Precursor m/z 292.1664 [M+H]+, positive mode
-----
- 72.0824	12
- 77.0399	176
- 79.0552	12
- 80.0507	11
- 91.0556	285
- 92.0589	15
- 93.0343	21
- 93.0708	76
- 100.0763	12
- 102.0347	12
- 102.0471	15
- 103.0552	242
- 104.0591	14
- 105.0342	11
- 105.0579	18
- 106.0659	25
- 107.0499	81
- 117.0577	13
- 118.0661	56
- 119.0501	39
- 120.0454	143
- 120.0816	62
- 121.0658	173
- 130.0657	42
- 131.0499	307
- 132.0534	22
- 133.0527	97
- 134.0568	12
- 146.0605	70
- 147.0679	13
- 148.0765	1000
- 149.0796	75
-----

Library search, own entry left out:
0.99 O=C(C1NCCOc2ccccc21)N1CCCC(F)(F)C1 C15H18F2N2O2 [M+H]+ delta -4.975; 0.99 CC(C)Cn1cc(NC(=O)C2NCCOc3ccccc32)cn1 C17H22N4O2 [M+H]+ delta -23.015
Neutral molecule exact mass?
291.1583
Molecular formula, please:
C15H21N3O3
Fragment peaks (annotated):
148.0765 C9H10NO+, 133.0527 C8H7NO+, 131.0499 C9H7O+, 121.0658 C8H9O+, 120.0454 C7H6NO+, 103.0552 C8H7+, 91.0556 C7H7+, 77.0399 C6H5+
Which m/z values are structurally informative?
91.0556 = benzyl/tropylium, 77.0399 = phenyl
SMILES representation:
CC(C)(CNC(=O)C1NCCOc2ccccc21)C(N)=O
Instrument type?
Bruker timsTOF Pro 2
Energy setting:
60 eV
CCS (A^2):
167.4
